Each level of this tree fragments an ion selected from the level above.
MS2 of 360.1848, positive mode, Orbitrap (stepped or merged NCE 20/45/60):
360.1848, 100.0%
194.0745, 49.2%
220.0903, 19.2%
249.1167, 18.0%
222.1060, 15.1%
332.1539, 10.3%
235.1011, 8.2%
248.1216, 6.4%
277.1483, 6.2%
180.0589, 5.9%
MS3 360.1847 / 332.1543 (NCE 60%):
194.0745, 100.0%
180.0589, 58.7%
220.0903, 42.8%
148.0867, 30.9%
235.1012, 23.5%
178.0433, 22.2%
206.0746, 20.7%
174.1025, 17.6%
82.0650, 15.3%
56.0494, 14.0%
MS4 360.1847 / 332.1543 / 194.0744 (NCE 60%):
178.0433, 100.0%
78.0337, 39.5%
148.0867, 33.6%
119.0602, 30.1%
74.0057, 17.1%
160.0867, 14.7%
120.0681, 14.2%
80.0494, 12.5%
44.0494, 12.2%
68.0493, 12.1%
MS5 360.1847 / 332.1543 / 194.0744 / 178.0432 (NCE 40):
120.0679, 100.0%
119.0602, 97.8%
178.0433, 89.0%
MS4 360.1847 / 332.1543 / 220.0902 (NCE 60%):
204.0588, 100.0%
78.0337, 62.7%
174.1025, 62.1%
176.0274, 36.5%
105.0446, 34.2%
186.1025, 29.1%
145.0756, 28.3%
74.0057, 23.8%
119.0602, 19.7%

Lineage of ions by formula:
C18H26N5OS+, minus C2H4 gives C16H22N5OS+, minus C7H10N2O gives C9H12N3S+, minus CH4 gives C8H8N3S+
C18H26N5OS+, minus C2H4 gives C16H22N5OS+, minus C5H8N2O gives C11H14N3S+
So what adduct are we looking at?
[M+H]+
Give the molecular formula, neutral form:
C18H25N5OS
Predicted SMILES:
CSc1nc(C2CCC2)cc(N2CCN(Cc3cc(C)on3)CC2)n1
